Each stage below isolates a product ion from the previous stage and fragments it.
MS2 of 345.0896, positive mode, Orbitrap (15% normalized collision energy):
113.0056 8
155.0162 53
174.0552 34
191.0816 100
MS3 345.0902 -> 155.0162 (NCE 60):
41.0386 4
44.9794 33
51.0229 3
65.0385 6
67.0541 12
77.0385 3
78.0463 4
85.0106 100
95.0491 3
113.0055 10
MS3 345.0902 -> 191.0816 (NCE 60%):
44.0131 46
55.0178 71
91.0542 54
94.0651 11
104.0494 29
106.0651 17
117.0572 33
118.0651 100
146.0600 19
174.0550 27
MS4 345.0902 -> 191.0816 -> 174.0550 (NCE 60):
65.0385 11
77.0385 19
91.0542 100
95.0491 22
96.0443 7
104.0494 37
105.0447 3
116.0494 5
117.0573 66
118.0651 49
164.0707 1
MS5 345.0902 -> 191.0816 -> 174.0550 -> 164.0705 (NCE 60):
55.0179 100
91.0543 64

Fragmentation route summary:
C17H17N2O4S+ -(C10H10N2O2)-> C7H7O2S+
C17H17N2O4S+ -(C7H6O2S)-> C10H11N2O2+ -(H3N)-> C10H8NO2+
Adduct	[M+H]+
Formula	C17H16N2O4S
Smiles	O=C(O)CC(NC(=O)c1ccc2c(c1)CCC(=O)N2)c1cccs1
